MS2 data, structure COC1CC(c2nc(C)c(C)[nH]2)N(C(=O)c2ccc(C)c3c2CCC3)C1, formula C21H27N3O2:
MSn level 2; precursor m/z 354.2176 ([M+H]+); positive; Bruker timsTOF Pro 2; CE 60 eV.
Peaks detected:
[91.0549,465]
[115.0548,158]
[116.0626,345]
[129.0705,166]
[131.0862,696]
[132.0687,146]
[147.0924,1000]
[159.0813,479]
